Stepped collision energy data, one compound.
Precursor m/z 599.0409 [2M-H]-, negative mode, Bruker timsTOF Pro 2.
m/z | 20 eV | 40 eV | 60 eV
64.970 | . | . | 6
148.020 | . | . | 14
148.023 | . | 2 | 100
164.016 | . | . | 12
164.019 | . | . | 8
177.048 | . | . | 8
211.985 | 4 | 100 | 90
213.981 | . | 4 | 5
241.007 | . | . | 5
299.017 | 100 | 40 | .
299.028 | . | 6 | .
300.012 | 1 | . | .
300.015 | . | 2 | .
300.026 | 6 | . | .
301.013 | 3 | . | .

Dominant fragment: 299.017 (C11H11N2O4S2-) at low energy, 148.023 (C8H6NS-) at high energy.
Predicted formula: C11H12N2O4S2. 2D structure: Cc1nc2ccc(S(=O)(=O)N(C)CC(=O)O)cc2s1.
